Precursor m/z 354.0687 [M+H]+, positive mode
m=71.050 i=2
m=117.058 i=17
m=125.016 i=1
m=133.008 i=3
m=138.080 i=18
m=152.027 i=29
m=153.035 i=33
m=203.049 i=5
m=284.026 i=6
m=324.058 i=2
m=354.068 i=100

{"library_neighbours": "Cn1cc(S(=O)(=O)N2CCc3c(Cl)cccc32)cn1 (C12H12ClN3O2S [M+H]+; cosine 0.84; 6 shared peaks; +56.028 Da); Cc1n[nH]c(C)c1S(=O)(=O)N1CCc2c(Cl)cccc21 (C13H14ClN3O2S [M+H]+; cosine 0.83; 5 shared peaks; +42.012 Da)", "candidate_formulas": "C11H15ClF2N5O2P (-1.6 ppm), C15H16ClN3O3S (+3.8 ppm), C16H14F2NO4P (-4.0 ppm); 124 CHNOPSFCl formulas within 10 ppm", "formula": "C15H16ClN3O3S", "smiles": "O=S(=O)(c1cnn(C2CCOC2)c1)N1CCc2c(Cl)cccc21", "instrument": "Bruker timsTOF Pro 2", "collision_energy": "stepped 20/40/60 eV", "ccs": "177.5"}
